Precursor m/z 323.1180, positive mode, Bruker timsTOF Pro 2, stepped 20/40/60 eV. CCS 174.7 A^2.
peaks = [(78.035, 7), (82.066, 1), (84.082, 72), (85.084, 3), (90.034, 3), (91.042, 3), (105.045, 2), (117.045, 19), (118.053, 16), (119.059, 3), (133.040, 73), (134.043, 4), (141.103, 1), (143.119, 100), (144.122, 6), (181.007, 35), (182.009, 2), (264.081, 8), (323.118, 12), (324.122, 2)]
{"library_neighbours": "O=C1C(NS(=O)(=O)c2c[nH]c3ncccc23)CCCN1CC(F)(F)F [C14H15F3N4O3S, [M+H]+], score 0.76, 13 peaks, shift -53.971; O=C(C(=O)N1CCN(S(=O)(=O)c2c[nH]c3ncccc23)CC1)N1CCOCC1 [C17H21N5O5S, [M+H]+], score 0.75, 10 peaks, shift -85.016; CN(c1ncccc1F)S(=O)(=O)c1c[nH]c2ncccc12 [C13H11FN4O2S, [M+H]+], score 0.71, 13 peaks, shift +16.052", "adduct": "[M+H]+", "candidate_formulas": "C8H17F3N4O6 (+2.2 ppm), C14H18N4O3S (+2.4 ppm), C15H11FN8 (+5.1 ppm), C9H16F2N8OS (-8.9 ppm), C12H17F3N4OS (+10.0 ppm); 62 CHNOPSFCl formulas within 10 ppm", "formula": "C14H18N4O3S", "precursor_ion": "C14H19N4O3S+", "diagnostic_ions": "84.082 = tetrahydropyridinium (piperidine type)", "smiles": "CNC(=O)C1CCCCN1S(=O)(=O)c1c[nH]c2ncccc12"}
